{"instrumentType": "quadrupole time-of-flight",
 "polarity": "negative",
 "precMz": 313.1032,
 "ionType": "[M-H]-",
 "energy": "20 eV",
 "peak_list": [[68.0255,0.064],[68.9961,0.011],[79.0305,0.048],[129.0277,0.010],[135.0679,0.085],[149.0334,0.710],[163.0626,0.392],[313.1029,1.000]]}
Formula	C12H13F3N6O
Groups	amide, pyrazole, trifluoromethyl
Smiles	Cn1nc(C(F)(F)F)cc1C(=O)NC1CCCn2ncnc21
